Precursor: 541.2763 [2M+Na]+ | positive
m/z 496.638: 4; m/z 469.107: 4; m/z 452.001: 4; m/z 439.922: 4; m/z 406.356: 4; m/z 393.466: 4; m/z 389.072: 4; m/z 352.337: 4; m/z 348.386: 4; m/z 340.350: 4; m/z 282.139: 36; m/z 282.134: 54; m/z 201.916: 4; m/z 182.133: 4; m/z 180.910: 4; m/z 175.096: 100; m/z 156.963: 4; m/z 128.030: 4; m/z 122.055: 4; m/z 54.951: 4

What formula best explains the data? C13H17N5O. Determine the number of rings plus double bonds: 8. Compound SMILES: Cc1cc[nH]c1C(=O)N1CCCC1Cn1ccnn1. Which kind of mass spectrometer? Bruker timsTOF Pro 2. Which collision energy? 40 eV. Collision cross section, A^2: 222.3.
